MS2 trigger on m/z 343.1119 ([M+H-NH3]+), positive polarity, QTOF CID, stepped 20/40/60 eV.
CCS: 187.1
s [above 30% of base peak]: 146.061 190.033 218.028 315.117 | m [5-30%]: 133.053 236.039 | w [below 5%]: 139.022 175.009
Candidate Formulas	C15H28ClF2NS2 (-2.2 ppm), C18H21N3O3S (+2.3 ppm), C15H22F5NOS (-8.5 ppm); 79 CHNOPSFCl formulas within 10 ppm
Formula	C18H21N3O3S
Name	N-(1-carbamoylcyclohexyl)-2-(4-methoxyphenyl)-1,3-thiazole-4-carboxamide
Smiles	COc1ccc(-c2nc(C(=O)NC3(C(N)=O)CCCCC3)cs2)cc1
